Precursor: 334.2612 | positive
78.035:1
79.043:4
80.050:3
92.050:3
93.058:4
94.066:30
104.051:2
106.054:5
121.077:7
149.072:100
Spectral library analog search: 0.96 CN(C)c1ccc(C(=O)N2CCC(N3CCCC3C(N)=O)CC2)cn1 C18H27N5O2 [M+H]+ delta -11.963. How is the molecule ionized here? [M+H]+. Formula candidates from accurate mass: C16H36N3O2P (-1.8 ppm), C17H36ClN3O (-2.3 ppm), C18H31N5O (+3.2 ppm), C18H39NS2 (+4.6 ppm), C15H35N5OS (-6.9 ppm); 7 CHNOPSFCl formulas within 10 ppm. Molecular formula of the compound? C18H31N5O. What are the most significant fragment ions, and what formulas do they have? 149.072 C8H9N2O+, 121.077 C7H9N2+, 94.066 C6H8N+. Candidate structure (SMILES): CCN1CCN(CC(C)CNC(=O)c2ccc(N(C)C)nc2)CC1. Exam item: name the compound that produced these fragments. 6-(dimethylamino)-N-{2-[(4-ethylpiperazin-1-yl)methyl]propyl}pyridine-3-carboxamide. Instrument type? Bruker timsTOF Pro 2. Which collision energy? 60 eV. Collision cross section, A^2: 188.5.
